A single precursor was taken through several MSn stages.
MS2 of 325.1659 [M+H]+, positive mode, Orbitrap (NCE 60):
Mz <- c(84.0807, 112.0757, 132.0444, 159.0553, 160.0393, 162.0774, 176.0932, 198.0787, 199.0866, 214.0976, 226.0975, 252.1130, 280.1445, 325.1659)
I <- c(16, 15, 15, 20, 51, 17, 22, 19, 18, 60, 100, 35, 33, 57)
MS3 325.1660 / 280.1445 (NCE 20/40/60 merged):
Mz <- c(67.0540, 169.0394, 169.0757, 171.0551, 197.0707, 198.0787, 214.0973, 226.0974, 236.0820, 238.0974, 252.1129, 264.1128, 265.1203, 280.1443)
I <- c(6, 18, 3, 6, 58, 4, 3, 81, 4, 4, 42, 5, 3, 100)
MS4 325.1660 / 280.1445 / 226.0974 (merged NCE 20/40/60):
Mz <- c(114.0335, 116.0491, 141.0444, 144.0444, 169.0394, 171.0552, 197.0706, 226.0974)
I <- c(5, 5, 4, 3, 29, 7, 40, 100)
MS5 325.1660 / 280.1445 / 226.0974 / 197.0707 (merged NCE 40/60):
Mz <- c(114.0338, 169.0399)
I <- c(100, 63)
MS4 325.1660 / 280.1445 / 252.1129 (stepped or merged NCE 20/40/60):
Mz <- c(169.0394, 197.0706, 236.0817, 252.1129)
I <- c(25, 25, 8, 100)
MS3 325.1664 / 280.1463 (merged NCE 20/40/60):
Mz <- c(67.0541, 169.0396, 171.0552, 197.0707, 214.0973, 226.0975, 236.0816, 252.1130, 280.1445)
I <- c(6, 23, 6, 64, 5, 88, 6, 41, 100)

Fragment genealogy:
C18H21N4O2+, minus CH3NO gives C17H18N3O+, minus C4H6 gives C13H12N3O+, minus CH3N gives C12H9N2O+
C18H21N4O2+, minus CH3NO gives C17H18N3O+, minus C2H4 gives C15H14N3O+
Molecular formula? C18H20N4O2
Elucidated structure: CCc1nc(N2CCC(C(N)=O)CC2)c2oc3ccccc3c2n1
